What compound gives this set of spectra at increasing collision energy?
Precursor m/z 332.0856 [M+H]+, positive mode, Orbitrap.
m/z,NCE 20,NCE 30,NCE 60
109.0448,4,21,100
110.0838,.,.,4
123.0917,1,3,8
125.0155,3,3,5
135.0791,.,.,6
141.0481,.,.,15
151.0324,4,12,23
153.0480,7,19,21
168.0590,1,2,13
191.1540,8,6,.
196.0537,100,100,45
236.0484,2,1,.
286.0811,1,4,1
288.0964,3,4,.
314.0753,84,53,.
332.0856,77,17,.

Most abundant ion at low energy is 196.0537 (C8H10N3OS+); at high energy it is 109.0448 (C7H6F+).
Which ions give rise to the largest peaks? 314.0753 C16H13FN3OS+, 196.0537 C8H10N3OS+, 168.0590 C7H10N3S+, 153.0480 C7H9N2S+, 151.0324 C7H7N2S+, 109.0448 C7H6F+. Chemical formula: C16H14FN3O2S. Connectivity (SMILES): Cc1nc2scc(C)n2c(=O)c1NC(=O)Cc1ccc(F)cc1.
